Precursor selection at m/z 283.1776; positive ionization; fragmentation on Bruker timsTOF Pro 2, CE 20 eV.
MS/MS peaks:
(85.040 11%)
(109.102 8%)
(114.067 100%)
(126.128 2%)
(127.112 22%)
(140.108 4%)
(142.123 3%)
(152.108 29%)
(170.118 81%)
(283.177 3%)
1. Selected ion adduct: [M+H]+
2. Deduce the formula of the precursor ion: C13H23N4O3+
3. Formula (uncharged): C13H22N4O3
4. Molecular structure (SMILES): Cc1noc(CNC(=O)NCCCC2CCCCO2)n1
